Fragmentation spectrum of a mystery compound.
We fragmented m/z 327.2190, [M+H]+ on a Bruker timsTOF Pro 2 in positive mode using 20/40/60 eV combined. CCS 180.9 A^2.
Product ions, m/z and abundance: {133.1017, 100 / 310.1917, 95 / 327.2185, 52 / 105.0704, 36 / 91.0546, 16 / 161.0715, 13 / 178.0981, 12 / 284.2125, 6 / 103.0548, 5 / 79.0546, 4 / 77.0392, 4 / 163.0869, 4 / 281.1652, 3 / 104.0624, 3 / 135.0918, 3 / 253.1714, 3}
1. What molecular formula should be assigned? C19H26N4O
2. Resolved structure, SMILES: CCCc1cccc(CNCC2CCn3ncc(C(N)=O)c3C2)c1
3. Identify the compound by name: 5-({[(3-propylphenyl)methyl]amino}methyl)-4H,5H,6H,7H-pyrazolo[1,5-a]pyridine-3-carboxamide
